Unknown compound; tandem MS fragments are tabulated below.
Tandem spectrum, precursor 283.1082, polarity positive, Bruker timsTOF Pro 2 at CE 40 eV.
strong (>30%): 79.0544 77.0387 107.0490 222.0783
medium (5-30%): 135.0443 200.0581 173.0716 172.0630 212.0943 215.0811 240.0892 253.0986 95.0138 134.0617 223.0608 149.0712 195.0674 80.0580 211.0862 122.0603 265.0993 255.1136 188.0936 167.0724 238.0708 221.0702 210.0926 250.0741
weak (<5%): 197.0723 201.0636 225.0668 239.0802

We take [M+H]+, so the intact neutral weighs 283.1082 - 1.0073 = 282.1009 Da.
Filtering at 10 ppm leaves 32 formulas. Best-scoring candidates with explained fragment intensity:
C16H14N2O3 +1.7 ppm, 97%
C10H15N6O2P +5.4 ppm, 99%
C9H11FN8O2 +7.2 ppm, 96%
Candidate C16H14N2O3 preferred (+1.7 ppm, RDBE 11); candidates such as C10H15N6O2P achieve the same coverage only with more heteroatom kinds.
So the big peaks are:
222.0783 C14H10N2O+, loss of C2H5O2
215.0811 C12H11N2O2+, loss of C4H4O
212.0943 C13H12N2O+, loss of C3H3O2
200.0581 C11H8N2O2+, loss of C5H7O
173.0716 C10H9N2O+, loss of C6H6O2
172.0630 C10H8N2O+, loss of C6H7O2
107.0490 C7H7O+, loss of C9H8N2O2
79.0544 C6H7+, loss of C10H8N2O3
77.0387 C6H5+, loss of C10H10N2O3; phenyl
Bond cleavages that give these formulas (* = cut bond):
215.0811 *C1CC1c1nc(-c2ccc(OC)cc2)no1
200.0581 *Oc1ccc(-c2noc(C3CC3*)n2)cc1
79.0544 *c1ccc(*)cc1
77.0387 *c1ccc(*)cc1
Identified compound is 5-[2-(furan-2-yl)cyclopropyl]-3-(4-methoxyphenyl)-1,2,4-oxadiazole; C16H14N2O3; COc1ccc(-c2noc(C3CC3c3ccco3)n2)cc1
